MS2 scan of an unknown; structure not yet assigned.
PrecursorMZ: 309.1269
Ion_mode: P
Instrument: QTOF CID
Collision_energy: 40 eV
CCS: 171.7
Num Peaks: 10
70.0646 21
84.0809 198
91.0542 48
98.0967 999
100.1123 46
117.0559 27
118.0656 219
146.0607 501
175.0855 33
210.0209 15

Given [M+H]+, one obtains M = 309.1269 - 1.0073 = 308.1196 Da.
My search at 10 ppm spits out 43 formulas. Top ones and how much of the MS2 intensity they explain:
C15H20N2O3S +0.5 ppm, 100%
C16H13FN6 +3.4 ppm, 100%
C15H17FN2O4 +7.8 ppm, 100%
Candidates C15H20N2O3S and C16H13FN6 share identical fragment coverage; final call C15H20N2O3S (+0.5 ppm, RDBE 7).
Assigned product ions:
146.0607 C9H8NO+, loss of C6H13NO2S
118.0656 C8H8N+, loss of C7H13NO3S
100.1123 C6H14N+, loss of C9H7NO3S
98.0967 C6H12N+, loss of C9H9NO3S
91.0542 C7H7+, loss of C8H14N2O3S; benzyl/tropylium
84.0809 C5H10N+, loss of C10H11NO3S; tetrahydropyridinium (piperidine type)
Suggested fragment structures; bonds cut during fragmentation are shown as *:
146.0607 *c1ccc2c(c1)C(=O)NCC2
100.1123 *N1CCC(C)CC1
98.0967 *N1CCC(C)CC1
84.0809 *C1CCN(*)CC1
Matched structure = 7-[(4-methylpiperidin-1-yl)sulfonyl]-1,2,3,4-tetrahydroisoquinolin-1-one, C15H20N2O3S, CC1CCN(S(=O)(=O)c2ccc3c(c2)C(=O)NCC3)CC1
